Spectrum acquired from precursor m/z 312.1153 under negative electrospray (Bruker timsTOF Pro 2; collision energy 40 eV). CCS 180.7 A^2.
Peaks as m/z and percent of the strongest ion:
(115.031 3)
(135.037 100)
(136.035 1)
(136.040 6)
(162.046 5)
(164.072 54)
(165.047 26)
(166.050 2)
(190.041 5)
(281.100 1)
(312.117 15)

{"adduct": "[M-H]-", "formula": "C17H16FN3O2", "smiles": "COCc1ccc(C(=O)NCc2nc3cc(F)ccc3[nH]2)cc1"}
